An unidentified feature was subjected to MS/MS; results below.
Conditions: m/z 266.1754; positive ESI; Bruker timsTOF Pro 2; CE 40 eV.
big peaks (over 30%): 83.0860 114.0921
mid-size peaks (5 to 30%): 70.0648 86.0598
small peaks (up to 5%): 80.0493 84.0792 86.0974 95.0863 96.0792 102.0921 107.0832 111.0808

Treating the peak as [M+H-H2O]+ leaves a neutral of 266.1754 + 17.0033 = 283.1787 Da.
11 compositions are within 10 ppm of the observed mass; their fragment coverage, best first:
C15H25NO4 +1.2 ppm, 96%
C9H26N5O3P +4.8 ppm, 96%
C8H22FN7O3 +6.6 ppm, 96%
C8H25N7O2S -1.3 ppm, 95%
C13H22FN5O -7.6 ppm, 95%
Result: C15H25NO4 (+1.2 ppm, RDBE 4). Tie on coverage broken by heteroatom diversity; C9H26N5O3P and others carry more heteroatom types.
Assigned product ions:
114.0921 C6H12NO+, loss of C9H12O2
111.0808 C7H11O+, loss of C8H13NO2
86.0598 C4H8NO+, loss of C11H16O2
83.0860 C6H11+, loss of C9H13NO3
70.0648 C4H8N+, loss of C11H16O3
Pieces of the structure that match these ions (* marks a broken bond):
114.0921 *CN(*)CC1CCCO1
111.0808 *C(=O)C1CCCCC1
83.0860 *C1CCCCC1
In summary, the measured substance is O=C(O)CCN(CC1CCCO1)C(=O)C1CCCCC1, of composition C15H25NO4.
